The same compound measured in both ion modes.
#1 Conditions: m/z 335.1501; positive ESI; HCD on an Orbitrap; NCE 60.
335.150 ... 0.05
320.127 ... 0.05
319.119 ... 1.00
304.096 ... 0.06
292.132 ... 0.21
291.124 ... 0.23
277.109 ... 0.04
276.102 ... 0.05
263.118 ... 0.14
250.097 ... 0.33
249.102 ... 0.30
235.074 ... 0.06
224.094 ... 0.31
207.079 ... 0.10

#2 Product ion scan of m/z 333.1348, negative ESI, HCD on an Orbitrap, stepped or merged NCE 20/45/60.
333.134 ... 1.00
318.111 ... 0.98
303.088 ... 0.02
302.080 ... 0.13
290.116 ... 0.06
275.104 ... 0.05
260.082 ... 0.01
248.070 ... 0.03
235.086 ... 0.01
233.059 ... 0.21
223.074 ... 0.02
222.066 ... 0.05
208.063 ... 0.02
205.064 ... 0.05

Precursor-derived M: 334.1428 from 335.1501 as [M+H]+, 334.1421 from 333.1348 as [M-H]-.
{"formula": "C19H18N4O2", "fragments": "from the [M+H]+ precursor, 319.119 C18H15N4O2+; 291.124 C17H15N4O+; 263.118 C17H15N2O+; 250.097 C15H12N3O+; 224.094 C14H12N2O+", "smiles": "COc1ccc(-c2nc3ccc(C4=NNC(=O)CC4C)cc3[nH]2)cc1", "name": "pimobendan"}
